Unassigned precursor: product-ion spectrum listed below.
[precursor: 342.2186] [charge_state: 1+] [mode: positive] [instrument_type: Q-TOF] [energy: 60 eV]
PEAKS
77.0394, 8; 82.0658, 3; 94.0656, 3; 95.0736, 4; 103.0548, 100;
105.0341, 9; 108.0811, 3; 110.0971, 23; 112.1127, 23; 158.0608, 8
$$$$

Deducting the [M+H]+ adduct from the precursor gives 342.2186 - 1.0073 = 341.2113 Da.
There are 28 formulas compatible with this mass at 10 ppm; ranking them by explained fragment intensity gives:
C20H27N3O2 +2.9 ppm, 100%
C17H28FN3O3 -0.4 ppm, 96%
C18H32NO3P -1.9 ppm, 96%
C17H31N3O2S -7.0 ppm, 96%
In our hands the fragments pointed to C20H27N3O2: +2.9 ppm, RDBE 9.
Formulas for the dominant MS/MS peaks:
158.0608 C10H8NO+, loss of C10H20N2O
112.1127 C7H14N+, loss of C13H14N2O2
110.0971 C7H12N+, loss of C13H16N2O2
95.0736 C6H9N+, loss of C14H19N2O2
77.0394 C6H5+, loss of C14H23N3O2; phenyl
Pieces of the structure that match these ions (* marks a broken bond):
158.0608 *Cc1ncc(-c2ccccc2)o1
112.1127 *CC1CCN(C*)CC1
110.0971 *CC1CCN(C*)CC1
77.0394 *c1ccccc1
Best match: c1ccc(-c2cnc(CN3CCC(CN4CCOCC4)CC3)o2)cc1 [C20H27N3O2]
